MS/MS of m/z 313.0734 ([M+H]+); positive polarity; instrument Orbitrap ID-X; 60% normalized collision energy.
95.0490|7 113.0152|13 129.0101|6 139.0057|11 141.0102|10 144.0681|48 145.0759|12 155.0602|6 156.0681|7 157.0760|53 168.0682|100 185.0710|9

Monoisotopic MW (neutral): 312.0666
Formula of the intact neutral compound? C17H13ClN2O2
What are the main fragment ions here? 168.0682 C11H8N2+, 157.0760 C10H9N2+, 145.0759 C9H9N2+, 144.0681 C9H8N2+, 113.0152 C6H6Cl+
Count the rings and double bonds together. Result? 12
Give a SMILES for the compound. O=C(COc1ccc(Cl)cc1)Nc1cccc2cccnc12
